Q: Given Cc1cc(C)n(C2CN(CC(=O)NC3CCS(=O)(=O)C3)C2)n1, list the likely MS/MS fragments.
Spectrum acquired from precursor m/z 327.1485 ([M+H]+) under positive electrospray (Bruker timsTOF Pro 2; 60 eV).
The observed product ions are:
s, above 30% of base peak: m/z 135.0930 [C8H11N2+]; 148.0430 [C5H10NO2S+]
m, 5-30%: m/z 80.0515; 82.0667 [C5H8N+]; 94.0651 [C6H8N+]; 95.0616 [C5H7N2+]; 97.0776 [C5H9N2+]; 108.0693 [C6H8N2+]; 109.0762 [C6H9N2+]; 119.0167 [C4H7O2S+]; 121.0772 [C7H9N2+]; 123.0919 [C7H11N2+]; 153.1027 [C8H13N2O+]; 164.1194 [C9H14N3+]
w, below 5%: m/z 137.1085 [C8H13N2+]; 139.0880 [C7H11N2O+]
